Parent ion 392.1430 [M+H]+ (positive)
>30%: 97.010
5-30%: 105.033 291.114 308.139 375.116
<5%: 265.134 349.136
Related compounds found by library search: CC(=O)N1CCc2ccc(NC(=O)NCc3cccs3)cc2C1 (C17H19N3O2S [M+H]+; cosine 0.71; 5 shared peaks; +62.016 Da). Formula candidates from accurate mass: C12H26ClN3O9 (-0.1 ppm), C22H21N3O2S (+0.7 ppm), C13H25Cl2F2N5O2 (+1.0 ppm), C12H19F2N9O2S (+1.7 ppm), C12H30N3O5PS2 (-1.9 ppm); 62 CHNOPSFCl formulas within 5 ppm. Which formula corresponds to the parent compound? C22H21N3O2S. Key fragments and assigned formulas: 375.116 C22H19N2O2S+; 308.139 C18H18N3O2+; 291.114 C18H15N2O2+; 105.033 C7H5O+; 97.010 C5H5S+. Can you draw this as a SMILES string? O=C(NCc1cccs1)Nc1ccc2c(c1)N(C(=O)c1ccccc1)CCC2. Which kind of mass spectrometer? Orbitrap ID-X. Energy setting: 30% (normalized).
